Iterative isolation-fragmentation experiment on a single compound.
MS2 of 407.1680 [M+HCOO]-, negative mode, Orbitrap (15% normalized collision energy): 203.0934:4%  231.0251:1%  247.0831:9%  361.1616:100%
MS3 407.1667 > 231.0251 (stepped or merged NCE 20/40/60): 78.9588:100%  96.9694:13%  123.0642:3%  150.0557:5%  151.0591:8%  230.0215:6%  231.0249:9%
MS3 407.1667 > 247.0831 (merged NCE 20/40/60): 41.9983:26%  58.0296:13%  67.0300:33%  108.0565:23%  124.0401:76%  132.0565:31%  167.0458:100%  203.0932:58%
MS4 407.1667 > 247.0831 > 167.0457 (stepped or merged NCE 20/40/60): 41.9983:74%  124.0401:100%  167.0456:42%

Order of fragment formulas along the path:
C17H23N6O6- -(C6H12N2O3)-> C11H11N4O3- -(C4H4N2)-> C7H7N2O3-
FORMULA: C16H22N6O4
NP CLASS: Amino acids and Peptides / Small peptides
NAME: protirelin
SMILES: NC(=O)C1CCCN1C(=O)C(Cc1cnc[nH]1)NC(=O)C1CCC(=O)N1
